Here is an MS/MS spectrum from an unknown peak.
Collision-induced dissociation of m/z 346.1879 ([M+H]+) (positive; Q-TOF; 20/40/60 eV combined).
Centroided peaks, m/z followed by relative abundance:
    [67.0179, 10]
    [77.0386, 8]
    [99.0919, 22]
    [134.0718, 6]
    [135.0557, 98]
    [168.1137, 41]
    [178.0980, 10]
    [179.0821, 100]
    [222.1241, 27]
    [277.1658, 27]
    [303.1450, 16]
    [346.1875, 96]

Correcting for [M+H]+, the parent compound comes out at 346.1879 - 1.0073 = 345.1806 Da.
At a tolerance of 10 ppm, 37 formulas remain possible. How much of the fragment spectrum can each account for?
C17H23N5O3 +1.5 ppm, 100%
C15H28N3O4P -3.2 ppm, 100%
C12H24ClN9O +4.0 ppm, 100%
C11H24N9O2P +4.5 ppm, 100%
Tied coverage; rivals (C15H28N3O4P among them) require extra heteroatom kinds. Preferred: C17H23N5O3, +1.5 ppm, RDBE 9.
Proposed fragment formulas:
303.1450 C15H19N4O3+, loss of C2H5N
277.1658 C14H21N4O2+, loss of C3H3NO
222.1241 C11H16N3O2+, loss of C6H8N2O
179.0821 C9H11N2O2+, loss of C8H13N3O
168.1137 C8H14N3O+, loss of C9H10N2O2
135.0557 C7H7N2O+, loss of C10H17N3O2
99.0919 C5H11N2+, loss of C12H13N3O3
Q: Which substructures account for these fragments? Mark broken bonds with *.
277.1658 *CN1CCN(C(=O)c2n[nH]c3c2CC(C)OC3C)CC1
179.0821 *C(=O)c1n[nH]c2c1CC(C)OC2C
168.1137 *N1CCN(Cc2ccon2)CC1
99.0919 *CN1CCN(*)CC1
Assigned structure CC1Cc2c(C(=O)N3CCN(Cc4ccon4)CC3)n[nH]c2C(C)O1; molecular formula C17H23N5O3.
